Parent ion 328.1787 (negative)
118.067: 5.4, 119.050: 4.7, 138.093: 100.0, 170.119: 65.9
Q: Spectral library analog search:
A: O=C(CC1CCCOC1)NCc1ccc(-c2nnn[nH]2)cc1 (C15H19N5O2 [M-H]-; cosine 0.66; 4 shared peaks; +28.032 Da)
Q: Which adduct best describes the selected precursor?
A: [M-H]-
Q: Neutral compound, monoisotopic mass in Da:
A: 329.1852
Q: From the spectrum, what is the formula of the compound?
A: C17H23N5O2
Q: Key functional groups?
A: amide, methoxy, benzene ring
Q: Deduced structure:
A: c1cc(-c2nnn[nH]2)ccc1CNC(=O)CC1CCC(OC)CC1
Q: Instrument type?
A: Bruker timsTOF Pro 2
Q: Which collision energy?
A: 40 eV
Q: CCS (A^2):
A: 189.2
